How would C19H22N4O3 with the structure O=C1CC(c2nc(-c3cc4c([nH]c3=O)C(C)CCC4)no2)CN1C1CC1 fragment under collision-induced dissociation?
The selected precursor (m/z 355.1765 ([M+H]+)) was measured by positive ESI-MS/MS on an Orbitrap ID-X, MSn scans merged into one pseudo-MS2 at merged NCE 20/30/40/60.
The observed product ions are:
51.0229 2 C4H3+
70.0650 5 C4H8N+
78.0337 5 C5H4N+
84.0442 3 C4H6NO+
96.0806 4 C6H10N+
124.0757 10 C7H10NO+
148.0504 11 C7H6N3O+
174.0663 3 C9H8N3O+
188.0819 19 C10H10N3O+
189.0897 13 C10H11N3O+
204.1132 100 C11H14N3O+
258.1239 7 C14H16N3O2+
286.1189 5 C15H16N3O3+
355.1760 35 C19H23N4O3+
